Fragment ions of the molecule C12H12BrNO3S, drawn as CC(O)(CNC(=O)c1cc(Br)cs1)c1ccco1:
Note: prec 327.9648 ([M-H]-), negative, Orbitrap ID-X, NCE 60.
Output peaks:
|peak|Ion m/z|rel_int (%)|
|:-:|:-:|:-:|
|1|41.998|85|
|2|70.029|6|
|3|78.918|92|
|4|84.045|2|
|5|98.024|5|
|6|160.906|100|
